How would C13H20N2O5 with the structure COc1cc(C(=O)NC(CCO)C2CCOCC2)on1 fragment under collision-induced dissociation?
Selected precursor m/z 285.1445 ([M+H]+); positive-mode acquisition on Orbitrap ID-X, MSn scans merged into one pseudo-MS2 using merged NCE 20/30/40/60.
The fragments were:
m/z 67.0540, intensità 35 / m/z 79.0539, intensità 54 / m/z 81.0696, intensità 35
m/z 95.0853, intensità 54 / m/z 97.0646, intensità 39 / m/z 126.0183, intensità 42
m/z 143.0449, intensità 88 / m/z 267.1338, intensità 100
